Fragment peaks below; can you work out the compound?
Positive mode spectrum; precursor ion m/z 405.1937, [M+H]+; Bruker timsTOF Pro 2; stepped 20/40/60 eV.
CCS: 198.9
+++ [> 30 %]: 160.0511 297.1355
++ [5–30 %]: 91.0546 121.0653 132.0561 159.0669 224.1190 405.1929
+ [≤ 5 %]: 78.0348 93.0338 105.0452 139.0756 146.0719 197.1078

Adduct [M+H]+ -> M = 405.1937 - 1.0073 = 404.1864 Da
116 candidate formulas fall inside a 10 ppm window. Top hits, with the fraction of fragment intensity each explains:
C21H29N2O4P -0.2 ppm, 100%
C22H29ClN2O3 -0.6 ppm, 100%
C20H25FN4O4 +1.1 ppm, 100%
C23H24N4O3 +3.9 ppm, 100%
Coverage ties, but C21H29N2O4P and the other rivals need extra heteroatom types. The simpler C23H24N4O3 is right (+3.9 ppm; RDBE 14).
Consistent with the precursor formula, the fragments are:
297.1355 C16H17N4O2+, loss of C7H8O
160.0511 C8H6N3O+, loss of C15H19NO2
159.0669 C8H7N4+, loss of C15H18O3
132.0561 C7H6N3+, loss of C16H19NO3
121.0653 C8H9O+, loss of C15H16N4O2
91.0546 C7H7+, loss of C16H18N4O3; benzyl/tropylium
It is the C23H24N4O3 compound drawn as Cc1ccn2ncc(C(=O)NC3C4CCC(C4)C3C(=O)OCc3ccccc3)c2n1.
